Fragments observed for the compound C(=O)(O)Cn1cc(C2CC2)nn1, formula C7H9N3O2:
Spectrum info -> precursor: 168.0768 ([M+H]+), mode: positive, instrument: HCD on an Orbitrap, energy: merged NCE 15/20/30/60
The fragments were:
strong (>30%): 168.0768 [C7H10N3O2+]
medium (5-30%): 58.0284 67.0539 80.0491 94.0648 110.0710 [C5H8N3+]
weak (<5%): 53.0383 55.0540 65.0383 67.0413 68.0492 86.0233 93.0570 96.0440
